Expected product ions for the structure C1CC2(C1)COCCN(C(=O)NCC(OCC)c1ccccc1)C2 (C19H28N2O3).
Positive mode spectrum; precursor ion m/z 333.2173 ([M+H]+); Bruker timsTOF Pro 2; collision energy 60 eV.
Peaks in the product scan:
(70.0297,55) <C3H4NO+>
(74.0609,26) <C3H8NO+>
(77.0396,206) <C6H5+>
(79.0553,867) <C6H7+>
(81.0711,999) <C6H9+>
(88.0402,126) <C3H6NO2+>
(91.0552,47) <C7H7+>
(96.0816,55) <C6H10N+>
(97.0897,23) <C6H11N+>
(98.0977,29) <C6H12N+>
(103.0554,154) <C8H7+>
(118.0660,49) <C8H8N+>
(120.0814,64) <C8H10N+>
(128.0500,122) <C9H6N+>
Ion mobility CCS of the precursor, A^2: 180.1
